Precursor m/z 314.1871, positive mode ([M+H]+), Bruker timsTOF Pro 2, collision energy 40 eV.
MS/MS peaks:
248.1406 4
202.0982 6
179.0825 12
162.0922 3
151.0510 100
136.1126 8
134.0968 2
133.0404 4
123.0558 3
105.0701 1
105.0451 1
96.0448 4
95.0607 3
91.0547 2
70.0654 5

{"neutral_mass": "313.1790", "precursor_ion": "C18H24N3O2+", "fragments": "248.1406 C13H18N3O2+; 202.0982 C11H12N3O+; 179.0825 C9H11N2O2+; 151.0510 C7H7N2O2+; 136.1126 C9H14N+; 133.0404 C7H5N2O+; 96.0448 C5H6NO+; 70.0654 C4H8N+", "diagnostic_ions": "70.0654 = pyrrolinium (proline/pyrrolidine immonium)", "formula": "C18H23N3O2", "rdbe": "9", "groups": "urea, pyridine, pyrrolidine", "smiles": "CCOc1ncc(C)cc1NC(=O)N1CC2C3C=CC(C3)C2C1", "name": "(2R,6S)-N-(2-ethoxy-5-methylpyridin-3-yl)-4-azatricyclo[5.2.1.0,2,6]dec-8-ene-4-carboxamide"}
